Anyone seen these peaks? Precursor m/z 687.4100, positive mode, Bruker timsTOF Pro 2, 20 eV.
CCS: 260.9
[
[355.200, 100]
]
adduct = [2M+Na]+
formula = C19H28N2O3
precursor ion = C38H56N4NaO6+
fragments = 355.200 C19H28N2NaO3+
